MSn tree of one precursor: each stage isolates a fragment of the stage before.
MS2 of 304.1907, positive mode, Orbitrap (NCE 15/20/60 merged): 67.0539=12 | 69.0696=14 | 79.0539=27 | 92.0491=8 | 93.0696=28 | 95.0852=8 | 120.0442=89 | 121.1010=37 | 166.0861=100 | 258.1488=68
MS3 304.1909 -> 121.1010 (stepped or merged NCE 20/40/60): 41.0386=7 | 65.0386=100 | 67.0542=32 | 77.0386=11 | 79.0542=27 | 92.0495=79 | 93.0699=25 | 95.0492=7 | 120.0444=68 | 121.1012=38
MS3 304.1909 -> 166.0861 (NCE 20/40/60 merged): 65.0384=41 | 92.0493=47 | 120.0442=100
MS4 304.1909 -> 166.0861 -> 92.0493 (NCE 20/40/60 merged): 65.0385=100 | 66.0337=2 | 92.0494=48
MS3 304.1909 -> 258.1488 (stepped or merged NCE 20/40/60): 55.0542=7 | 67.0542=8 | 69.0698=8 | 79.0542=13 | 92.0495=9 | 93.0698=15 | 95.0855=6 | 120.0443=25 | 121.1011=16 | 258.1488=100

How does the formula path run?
C18H26NO3+ -(C9H13NO3)-> C9H13+
C18H26NO3+ -(C9H14O)-> C9H12NO2+ -(C3H6O2)-> C6H6N+
C18H26NO3+ -(C2H6O)-> C16H20NO2+
Q: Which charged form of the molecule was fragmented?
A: [M+H]+
Q: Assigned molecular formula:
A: C18H25NO3
Q: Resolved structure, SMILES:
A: CCOC(=O)c1ccccc1NC(=O)CCC1CCCCC1
